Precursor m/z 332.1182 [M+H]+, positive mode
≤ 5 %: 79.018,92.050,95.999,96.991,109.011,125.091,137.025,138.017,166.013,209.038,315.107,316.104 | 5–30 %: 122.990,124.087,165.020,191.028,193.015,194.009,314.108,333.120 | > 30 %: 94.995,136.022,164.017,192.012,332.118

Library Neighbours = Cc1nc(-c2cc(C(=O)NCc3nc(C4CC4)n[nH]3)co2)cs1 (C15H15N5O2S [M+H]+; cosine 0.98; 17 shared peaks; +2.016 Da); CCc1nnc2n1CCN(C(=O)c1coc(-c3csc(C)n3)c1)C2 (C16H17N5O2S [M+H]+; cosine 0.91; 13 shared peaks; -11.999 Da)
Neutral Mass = 331.1103
Candidate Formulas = C15H14F5N3 (+0.4 ppm), C15H17N5O2S (+1.9 ppm), C12H21ClF3N3S (+3.8 ppm), C18H19FNO2P (-8.5 ppm), C12H13N9O3 (-9.7 ppm); 59 CHNOPSFCl formulas within 10 ppm
Formula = C15H17N5O2S
Precursor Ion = C15H18N5O2S+
Neutral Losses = H2O (water) to 314.108
Smiles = n1nc(CNC(=O)c2coc(-c3csc(C)n3)c2)[nH]c1C(C)C
Instrument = Bruker timsTOF Pro 2
Collision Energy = stepped 20/40/60 eV
Ccs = 186.4
